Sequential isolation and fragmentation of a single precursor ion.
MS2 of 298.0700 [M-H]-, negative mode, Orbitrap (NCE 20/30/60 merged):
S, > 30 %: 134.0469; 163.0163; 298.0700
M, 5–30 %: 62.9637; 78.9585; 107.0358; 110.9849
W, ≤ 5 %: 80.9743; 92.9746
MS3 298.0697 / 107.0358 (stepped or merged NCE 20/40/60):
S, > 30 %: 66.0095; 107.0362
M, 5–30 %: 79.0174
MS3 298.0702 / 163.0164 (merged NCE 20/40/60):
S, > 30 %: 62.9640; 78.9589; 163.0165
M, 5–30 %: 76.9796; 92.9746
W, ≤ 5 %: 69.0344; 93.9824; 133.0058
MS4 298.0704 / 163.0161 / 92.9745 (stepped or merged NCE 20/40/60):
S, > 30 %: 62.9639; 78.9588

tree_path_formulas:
C10H13N5O4P-, minus C5H5N5 gives C5H8O4P-, minus C4H6O gives CH2O3P-
What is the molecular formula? C10H14N5O4P. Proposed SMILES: Nc1ncc2ncn(CC3(OCP(=O)(O)O)CC3)c2n1. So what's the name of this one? Besifovir.
